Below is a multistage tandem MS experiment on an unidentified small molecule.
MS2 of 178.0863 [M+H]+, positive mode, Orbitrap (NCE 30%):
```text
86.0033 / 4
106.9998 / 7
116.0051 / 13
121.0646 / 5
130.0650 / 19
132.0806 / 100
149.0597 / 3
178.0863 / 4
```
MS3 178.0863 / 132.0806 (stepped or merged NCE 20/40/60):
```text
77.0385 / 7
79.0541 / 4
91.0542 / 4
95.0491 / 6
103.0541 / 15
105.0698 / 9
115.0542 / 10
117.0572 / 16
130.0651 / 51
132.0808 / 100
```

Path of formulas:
C10H12NO2+, minus CH2O2 gives C9H10N+
MolecularFormula: C10H11NO2
Compound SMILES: c1ccc2c(c1)CNCC2C(=O)O
